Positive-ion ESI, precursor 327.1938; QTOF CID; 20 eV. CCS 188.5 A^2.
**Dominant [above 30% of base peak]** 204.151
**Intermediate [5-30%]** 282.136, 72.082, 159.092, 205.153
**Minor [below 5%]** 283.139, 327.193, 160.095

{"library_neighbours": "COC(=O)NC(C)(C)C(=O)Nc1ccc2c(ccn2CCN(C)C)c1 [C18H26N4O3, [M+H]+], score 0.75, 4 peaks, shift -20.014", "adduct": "[M+H]+", "neutral_mass": "326.1855", "formula": "C17H22N6O", "precursor_ion": "C17H23N6O+", "fragments": "282.136 C15H16N5O+; 204.151 C12H18N3+; 159.092 C10H11N2+; 72.082 C4H10N+", "rdbe": "10", "smiles": "CN(C)CCN(Cc1ccc(C#N)cc1)C(=O)Nc1cnn(C)c1", "name": "1-[(4-cyanophenyl)methyl]-1-[2-(dimethylamino)ethyl]-3-(1-methyl-1H-pyrazol-4-yl)urea"}
